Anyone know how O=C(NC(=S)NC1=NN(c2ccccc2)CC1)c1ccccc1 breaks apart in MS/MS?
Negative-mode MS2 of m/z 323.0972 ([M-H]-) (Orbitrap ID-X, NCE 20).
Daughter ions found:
# m/e height assignment
41.998 3 CNO-
57.975 14 CNS-
120.045 100 C7H6NO-
145.041 4
185.083 4
264.114 5
323.097 34 C17H15N4OS-
